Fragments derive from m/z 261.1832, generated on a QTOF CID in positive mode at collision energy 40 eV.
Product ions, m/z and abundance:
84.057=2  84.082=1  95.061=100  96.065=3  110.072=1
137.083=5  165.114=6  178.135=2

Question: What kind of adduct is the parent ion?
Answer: [M+H]+
Question: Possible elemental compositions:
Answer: C15H23F3 (+2.8 ppm), C12H25ClN4 (-3.3 ppm), C13H20N6 (+3.8 ppm), C12H24N2O4 (+8.9 ppm); 7 CHNOPSFCl formulas within 10 ppm
Question: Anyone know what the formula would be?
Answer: C13H20N6
Question: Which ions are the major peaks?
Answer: 165.114 C8H13N4+, 137.083 C6H9N4+, 95.061 C5H7N2+
Question: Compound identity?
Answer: 2-(5-methyl-1H-1,2,4-triazol-3-yl)-1-[(1-methyl-1H-pyrazol-5-yl)methyl]piperidine
Question: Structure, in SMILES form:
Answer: Cc1nc(C2CCCCN2Cc2ccnn2C)n[nH]1
